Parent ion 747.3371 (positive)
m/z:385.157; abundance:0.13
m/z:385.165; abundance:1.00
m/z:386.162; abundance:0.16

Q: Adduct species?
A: [2M+Na]+
Q: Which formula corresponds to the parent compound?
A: C21H22N4O2
Q: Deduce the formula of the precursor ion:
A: C42H44N8NaO4+
Q: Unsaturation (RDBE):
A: 13
Q: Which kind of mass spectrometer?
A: Bruker timsTOF Pro 2
Q: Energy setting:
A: 40 eV
Q: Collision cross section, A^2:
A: 266.1
